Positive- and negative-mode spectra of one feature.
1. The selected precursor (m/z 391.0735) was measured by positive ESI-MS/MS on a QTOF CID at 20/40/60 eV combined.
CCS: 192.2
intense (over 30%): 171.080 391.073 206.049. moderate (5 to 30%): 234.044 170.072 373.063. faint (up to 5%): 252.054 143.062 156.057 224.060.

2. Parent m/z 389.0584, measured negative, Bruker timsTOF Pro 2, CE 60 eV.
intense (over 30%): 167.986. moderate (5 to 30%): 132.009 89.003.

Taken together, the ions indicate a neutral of 390.0662 from 391.0735 as [M+H]+, 390.0657 from 389.0584 as [M-H]-.
Question: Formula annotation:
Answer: C18H16Cl2N4O2
Question: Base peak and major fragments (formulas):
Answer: from the [M-H]- precursor, 167.986 C7H3ClNO2-; 132.009 C7H2NO2-; 89.003 C6HO-
Question: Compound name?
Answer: 3-chloro-N-(3-chloro-4-methoxyphenyl)-6-(3,5-dimethyl-1H-pyrazol-1-yl)pyridine-2-carboxamide
Question: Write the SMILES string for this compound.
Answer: COc1ccc(NC(=O)c2nc(-n3nc(C)cc3C)ccc2Cl)cc1Cl
